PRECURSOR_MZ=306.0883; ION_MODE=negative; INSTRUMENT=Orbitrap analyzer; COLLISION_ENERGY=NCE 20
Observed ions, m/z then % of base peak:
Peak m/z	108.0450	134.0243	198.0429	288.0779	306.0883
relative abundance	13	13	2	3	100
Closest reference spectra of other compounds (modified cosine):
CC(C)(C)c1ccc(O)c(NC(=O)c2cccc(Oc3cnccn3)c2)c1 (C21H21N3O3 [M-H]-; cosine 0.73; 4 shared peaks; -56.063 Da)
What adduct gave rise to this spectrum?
[M-H]-
Formula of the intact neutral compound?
C17H13N3O3
In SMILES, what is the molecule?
O=C(Nc1ccccc1O)c1cccc(Oc2cnccn2)c1
